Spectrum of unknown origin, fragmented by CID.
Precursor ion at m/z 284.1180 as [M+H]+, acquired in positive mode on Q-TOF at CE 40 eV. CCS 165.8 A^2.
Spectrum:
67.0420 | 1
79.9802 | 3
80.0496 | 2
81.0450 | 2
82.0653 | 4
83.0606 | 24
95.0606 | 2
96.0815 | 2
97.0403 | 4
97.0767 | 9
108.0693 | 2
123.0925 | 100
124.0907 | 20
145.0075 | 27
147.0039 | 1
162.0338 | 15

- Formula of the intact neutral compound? C11H17N5O2S
- Detected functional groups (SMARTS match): sulfonamide, pyrazole
- Write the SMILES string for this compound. Cc1c(C(C)NS(=O)(=O)c2cnn(C)c2)cnn1C
